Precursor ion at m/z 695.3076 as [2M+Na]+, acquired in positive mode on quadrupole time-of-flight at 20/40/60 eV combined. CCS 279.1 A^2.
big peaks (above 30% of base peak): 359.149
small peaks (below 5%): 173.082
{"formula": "C19H20N4O2", "smiles": "c1(C(=O)Nc2ccccc2OCCC)cn(Cc2ccccc2)nn1"}
